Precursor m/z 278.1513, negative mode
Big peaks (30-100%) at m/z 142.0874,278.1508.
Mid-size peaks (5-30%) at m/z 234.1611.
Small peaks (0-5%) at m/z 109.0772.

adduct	[M-H]-
neutral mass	279.1583
formula	C14H21N3O3
neutral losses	CO2 (carbon dioxide) to 234.1611
rdbe	6
groups	carboxylic acid, amide, pyrazole
name	1-[2-(3,5-dimethyl-1H-pyrazol-1-yl)acetamido]cyclohexane-1-carboxylic acid
smiles	Cc1cc(C)n(CC(=O)NC2(C(=O)O)CCCCC2)n1
instrument	Bruker timsTOF Pro 2
collision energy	20 eV
ccs	171.3
